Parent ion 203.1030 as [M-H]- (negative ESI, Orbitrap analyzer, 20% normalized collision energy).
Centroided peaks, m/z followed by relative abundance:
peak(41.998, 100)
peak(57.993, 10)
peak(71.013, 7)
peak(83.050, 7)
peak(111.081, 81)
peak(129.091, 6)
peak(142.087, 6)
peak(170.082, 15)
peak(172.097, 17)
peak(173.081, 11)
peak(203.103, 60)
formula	C8H16N2O4
groups	amide
smiles	O=C(CCCCCCC(=O)NO)NO
name	Suberohydroxamic acid
